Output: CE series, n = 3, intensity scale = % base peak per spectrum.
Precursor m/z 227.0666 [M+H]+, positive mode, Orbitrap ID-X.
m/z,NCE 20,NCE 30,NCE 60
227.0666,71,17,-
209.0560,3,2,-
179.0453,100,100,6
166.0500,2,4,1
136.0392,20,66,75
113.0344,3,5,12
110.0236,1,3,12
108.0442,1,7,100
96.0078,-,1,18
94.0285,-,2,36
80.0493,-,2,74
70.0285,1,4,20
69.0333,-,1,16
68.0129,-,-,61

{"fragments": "179.0453 C8H7N2O3+; 136.0392 C7H6NO2+; 113.0344 C4H5N2O2+; 96.0078 C4H2NO2+; 69.0333 C4H5O+", "formula": "C9H10N2O5", "class": "Pyrimidines and pyrimidine derivatives", "smiles": "O=c1ccn2c(n1)OC1C(O)C(CO)OC12"}
